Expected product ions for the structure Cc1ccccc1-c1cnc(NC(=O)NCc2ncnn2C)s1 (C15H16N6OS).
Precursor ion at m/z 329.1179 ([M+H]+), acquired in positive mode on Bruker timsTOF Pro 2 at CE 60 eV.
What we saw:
strong (>30%): 84.0569 85.9708 96.0568 105.0708 115.0552 116.0626 134.0192 217.0440
CCS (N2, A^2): 180.6
